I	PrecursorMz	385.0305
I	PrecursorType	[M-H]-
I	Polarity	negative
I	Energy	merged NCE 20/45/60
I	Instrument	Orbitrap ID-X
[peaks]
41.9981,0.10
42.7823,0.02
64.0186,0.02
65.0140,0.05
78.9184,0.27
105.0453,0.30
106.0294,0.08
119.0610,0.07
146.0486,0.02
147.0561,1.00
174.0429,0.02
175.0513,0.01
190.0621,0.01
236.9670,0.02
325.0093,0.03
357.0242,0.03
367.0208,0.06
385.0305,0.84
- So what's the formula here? C17H15BrN4O2
- Which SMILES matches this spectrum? CC(=NNC(=O)c1cc(-c2ccc(C)o2)[nH]n1)c1ccc(Br)cc1
